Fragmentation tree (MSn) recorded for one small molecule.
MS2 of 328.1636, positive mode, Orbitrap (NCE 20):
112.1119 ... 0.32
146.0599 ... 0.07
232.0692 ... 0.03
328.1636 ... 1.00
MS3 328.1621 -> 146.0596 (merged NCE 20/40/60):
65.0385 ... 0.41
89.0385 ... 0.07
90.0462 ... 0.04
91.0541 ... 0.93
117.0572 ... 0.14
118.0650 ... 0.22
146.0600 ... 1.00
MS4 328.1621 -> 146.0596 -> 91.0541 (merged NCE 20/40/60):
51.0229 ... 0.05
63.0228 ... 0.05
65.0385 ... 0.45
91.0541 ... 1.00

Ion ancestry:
C16H21F3N3O+ -(C7H13F3N2)-> C9H8NO+ -(C2HNO)-> C7H7+
ADDUCT: [M+H]+
FORMULA: C16H20F3N3O
SMILES: O=C(CN1CCCCCC1)NN=Cc1cccc(C(F)(F)F)c1
NAME: 2-(1-azepanyl)-N'-[3-(trifluoromethyl)benzylidene]acetohydrazide
